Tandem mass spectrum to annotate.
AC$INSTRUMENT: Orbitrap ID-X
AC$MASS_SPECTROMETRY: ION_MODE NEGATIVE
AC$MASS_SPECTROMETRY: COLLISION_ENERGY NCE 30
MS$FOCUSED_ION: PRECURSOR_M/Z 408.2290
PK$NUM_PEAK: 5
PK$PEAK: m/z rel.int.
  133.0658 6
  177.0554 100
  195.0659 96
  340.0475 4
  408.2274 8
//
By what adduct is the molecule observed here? [M-H]-
What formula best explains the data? C24H31N3O3
SMILES: CC(C)c1cc(C(=O)N2Cc3ccc(CN4CCN(C)CC4)cc3C2)c(O)cc1O
What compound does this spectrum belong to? Onalespib
